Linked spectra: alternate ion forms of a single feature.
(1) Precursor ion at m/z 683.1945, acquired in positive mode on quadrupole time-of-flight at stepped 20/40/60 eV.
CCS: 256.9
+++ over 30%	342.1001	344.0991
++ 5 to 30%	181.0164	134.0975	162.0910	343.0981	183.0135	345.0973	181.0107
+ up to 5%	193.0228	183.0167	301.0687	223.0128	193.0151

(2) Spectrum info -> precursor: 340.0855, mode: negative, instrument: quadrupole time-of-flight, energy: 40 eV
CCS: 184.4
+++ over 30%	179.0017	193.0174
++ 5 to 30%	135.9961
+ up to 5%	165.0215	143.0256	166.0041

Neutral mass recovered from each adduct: 341.0936 from 683.1945 as [2M+H]+; 341.0928 from 340.0855 as [M-H]-.
Based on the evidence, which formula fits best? C18H16ClN3O2. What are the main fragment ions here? from the [M-H]- precursor, 193.0174 C9H6ClN2O-, 179.0017 C8H4ClN2O-, 165.0215 C8H6ClN2-, 143.0256 C8H3N2O-. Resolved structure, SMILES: Cc1ccc(C)c(NC(=O)Cn2cnc3cc(Cl)ccc3c2=O)c1. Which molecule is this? 2-(7-chloro-4-oxo-3,4-dihydroquinazolin-3-yl)-N-(2,5-dimethylphenyl)acetamide.
